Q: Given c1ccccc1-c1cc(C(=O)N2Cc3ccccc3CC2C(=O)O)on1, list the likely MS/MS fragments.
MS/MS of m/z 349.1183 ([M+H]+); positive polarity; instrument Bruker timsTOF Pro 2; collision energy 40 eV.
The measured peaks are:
77.0388 11 | 105.0705 8 | 116.0502 13 | 130.0651 5 | 132.0814 11 | 144.0452 100 | 172.0394 3.
